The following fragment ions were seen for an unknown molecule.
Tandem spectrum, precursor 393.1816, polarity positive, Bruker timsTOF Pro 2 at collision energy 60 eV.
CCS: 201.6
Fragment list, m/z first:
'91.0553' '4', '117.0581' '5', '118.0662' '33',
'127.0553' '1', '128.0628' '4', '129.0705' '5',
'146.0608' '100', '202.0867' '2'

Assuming [M+H]+, what neutral mass results? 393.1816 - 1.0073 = 392.1743 Da.
Candidate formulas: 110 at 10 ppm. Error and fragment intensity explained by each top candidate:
C16H24N8O2S +0.1 ppm, 98%
C20H25FN2O5 -1.1 ppm, 98%
C14H26FN6O4P +1.5 ppm, 100%
C23H24N2O4 +1.8 ppm, 98%
C13H22F2N8O4 +2.8 ppm, 97%
Tied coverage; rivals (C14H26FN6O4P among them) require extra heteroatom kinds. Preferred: C23H24N2O4, +1.8 ppm, RDBE 13.
Going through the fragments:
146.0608 C9H8NO+, loss of C14H17NO3
129.0705 C10H9+, loss of C13H16N2O4
128.0628 C10H8+, loss of C13H17N2O4
118.0662 C8H8N+, loss of C15H17NO4
117.0581 C8H7N+, loss of C15H18NO4
91.0553 C7H7+, loss of C16H18N2O4; benzyl/tropylium
Which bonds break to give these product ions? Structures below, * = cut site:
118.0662 *c1ccc2c(c1)CCN2*
117.0581 *c1ccc2c(c1)CCN2*
91.0553 *C(*)c1ccccc1
The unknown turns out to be (3S,4R)-4-phenyl-1-(1-propanoyl-2,3-dihydro-1H-indole-5-carbonyl)pyrrolidine-3-carboxylic acid; its formula is C23H24N2O4 and its SMILES is CCC(=O)N1CCc2cc(C(=O)N3CC(C(=O)O)C(c4ccccc4)C3)ccc21.
